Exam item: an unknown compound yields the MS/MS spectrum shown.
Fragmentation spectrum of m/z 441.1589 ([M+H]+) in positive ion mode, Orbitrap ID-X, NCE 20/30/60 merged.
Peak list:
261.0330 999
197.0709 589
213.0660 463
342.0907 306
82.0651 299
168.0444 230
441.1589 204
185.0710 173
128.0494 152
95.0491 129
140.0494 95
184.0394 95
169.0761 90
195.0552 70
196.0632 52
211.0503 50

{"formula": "C22H24N4O4S", "smiles": "O=C1CCCCN1C1CCN(S(=O)(=O)c2cnc3onc(-c4ccccc4)c3c2)CC1"}
